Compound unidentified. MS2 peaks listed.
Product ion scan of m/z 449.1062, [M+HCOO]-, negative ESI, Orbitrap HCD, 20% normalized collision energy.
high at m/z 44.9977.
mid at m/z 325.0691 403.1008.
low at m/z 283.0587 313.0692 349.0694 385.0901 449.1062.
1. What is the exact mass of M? 404.1094
2. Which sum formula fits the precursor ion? C22H22FO7S-
3. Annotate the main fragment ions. 403.1008 C21H20FO5S-
4. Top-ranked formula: C21H21FO5S
5. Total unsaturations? 11
6. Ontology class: Carbohydrates and carbohydrate conjugates
7. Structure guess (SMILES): OCC1OC(c2ccc(F)c(Cc3cc4ccccc4s3)c2)C(O)C(O)C1O
8. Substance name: Ipragliflozin
